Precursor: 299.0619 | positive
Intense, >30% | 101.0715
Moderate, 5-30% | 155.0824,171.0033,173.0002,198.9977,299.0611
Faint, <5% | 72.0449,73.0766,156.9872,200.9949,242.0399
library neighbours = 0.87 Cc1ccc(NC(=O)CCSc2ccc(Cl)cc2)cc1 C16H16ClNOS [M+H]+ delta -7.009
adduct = [M+H]+
formula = C13H15ClN2O2S
precursor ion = C13H16ClN2O2S+
fragments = 171.0033 C8H8ClS+; 155.0824 C7H11N2O2+; 101.0715 C4H9N2O+
groups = amide; lactam; thioether; benzene ring; piperazine; aryl chloride
smiles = c1cccc(SCCC(=O)N2CCNC(=O)C2)c1Cl
instrument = Bruker timsTOF Pro 2
collision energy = 20 eV
ccs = 166.5
